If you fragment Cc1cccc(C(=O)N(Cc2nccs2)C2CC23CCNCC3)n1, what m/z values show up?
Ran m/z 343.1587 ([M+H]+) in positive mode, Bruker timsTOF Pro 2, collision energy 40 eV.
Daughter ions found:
[92.050,100]; [96.081,8]; [98.006,40]; [108.081,8]; [110.097,22]; [120.045,30]; [122.097,11]; [148.064,8]; [149.071,7]; [234.069,11]; [246.070,12]; [325.149,6]
